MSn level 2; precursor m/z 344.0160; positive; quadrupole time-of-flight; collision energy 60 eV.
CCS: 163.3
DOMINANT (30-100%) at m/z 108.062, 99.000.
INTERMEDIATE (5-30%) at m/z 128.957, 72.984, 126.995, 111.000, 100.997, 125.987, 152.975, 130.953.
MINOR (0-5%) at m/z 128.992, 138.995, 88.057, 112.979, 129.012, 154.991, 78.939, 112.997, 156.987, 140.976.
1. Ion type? [M+H]+
2. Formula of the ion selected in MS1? C11H13ClF2NO5S+
3. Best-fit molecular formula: C11H12ClF2NO5S
4. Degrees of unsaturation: 5
5. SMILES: COc1c(C(=O)O)cc(Cl)cc1S(=O)(=O)N(C)CC(F)F
